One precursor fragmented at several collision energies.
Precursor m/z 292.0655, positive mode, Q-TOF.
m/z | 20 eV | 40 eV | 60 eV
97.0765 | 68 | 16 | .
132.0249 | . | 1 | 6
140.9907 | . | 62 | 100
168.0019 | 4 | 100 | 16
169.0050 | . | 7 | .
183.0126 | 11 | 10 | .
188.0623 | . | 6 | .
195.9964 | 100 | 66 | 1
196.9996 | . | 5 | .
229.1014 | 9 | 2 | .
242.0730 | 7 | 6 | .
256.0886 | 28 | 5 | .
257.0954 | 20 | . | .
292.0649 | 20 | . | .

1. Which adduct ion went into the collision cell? [M+H]+
2. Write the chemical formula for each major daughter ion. 257.0954 C14H12FN3O+, 256.0886 C14H11FN3O+, 168.0019 C8H4ClFN+, 97.0765 C5H9N2+
3. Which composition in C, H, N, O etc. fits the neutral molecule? C14H11ClFN3O
4. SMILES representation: Fc1ccc2[nH]c(-c3nc(CC4CC4)no3)c(Cl)c2c1
